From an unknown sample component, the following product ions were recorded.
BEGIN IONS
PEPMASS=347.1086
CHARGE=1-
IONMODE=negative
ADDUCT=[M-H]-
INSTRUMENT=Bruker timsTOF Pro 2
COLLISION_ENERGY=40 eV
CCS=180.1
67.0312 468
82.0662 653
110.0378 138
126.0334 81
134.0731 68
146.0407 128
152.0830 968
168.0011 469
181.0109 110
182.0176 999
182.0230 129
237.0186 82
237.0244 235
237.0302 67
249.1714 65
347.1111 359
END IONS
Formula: C17H18ClFN4O
Smiles: CCCn1nccc1C(=O)NCCc1c[nH]c2cc(F)c(Cl)cc12
